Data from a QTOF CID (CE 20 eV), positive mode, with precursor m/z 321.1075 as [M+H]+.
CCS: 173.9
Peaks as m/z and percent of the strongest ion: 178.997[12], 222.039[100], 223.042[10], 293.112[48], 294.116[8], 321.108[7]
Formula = C16H17FN2O2S
Smiles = CCCC1C(=O)NCCN1C(=O)c1cc2cc(F)ccc2s1
